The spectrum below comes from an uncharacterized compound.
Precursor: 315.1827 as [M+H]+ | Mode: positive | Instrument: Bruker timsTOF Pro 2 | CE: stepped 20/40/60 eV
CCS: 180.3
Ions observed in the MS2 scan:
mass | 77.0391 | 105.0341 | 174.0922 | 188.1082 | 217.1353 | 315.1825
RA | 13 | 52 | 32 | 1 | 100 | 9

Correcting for [M+H]+, the parent compound comes out at 315.1827 - 1.0073 = 314.1754 Da.
Note: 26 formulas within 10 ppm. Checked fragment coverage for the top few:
C10H22N10S +1.5 ppm, 100%
C17H22N4O2 +3.7 ppm, 100%
C12H23ClN8 +6.4 ppm, 100%
Candidates C17H22N4O2 and C10H22N10S share identical fragment coverage; final call C17H22N4O2 (+3.7 ppm, RDBE 9).
Interpretation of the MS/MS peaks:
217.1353 C13H17N2O+, loss of C4H6N2O
174.0922 C11H12NO+, loss of C6H11N3O
105.0341 C7H5O+, loss of C10H18N4O; benzoyl
77.0391 C6H5+, loss of C11H18N4O2; phenyl
Suggested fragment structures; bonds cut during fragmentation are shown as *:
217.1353 *CN1CCC(NC(=O)c2ccccc2)CC1
105.0341 *C(=O)c1ccccc1
77.0391 *c1ccccc1
The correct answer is N-{1-[(5-ethyl-1,3,4-oxadiazol-2-yl)methyl]piperidin-4-yl}benzamide, C17H22N4O2, SMILES CCc1nnc(CN2CCC(NC(=O)c3ccccc3)CC2)o1.
